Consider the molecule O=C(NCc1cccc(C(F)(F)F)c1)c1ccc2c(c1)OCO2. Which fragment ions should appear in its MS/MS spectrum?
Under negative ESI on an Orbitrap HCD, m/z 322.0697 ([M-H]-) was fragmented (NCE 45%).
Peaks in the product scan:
-----
41.998 , 123
91.018 , 999
93.034 , 345
109.029 , 389
114.001 , 97
121.029 , 219
145.026 , 507
170.021 , 109
180.026 , 135
200.032 , 450
322.069 , 259
-----
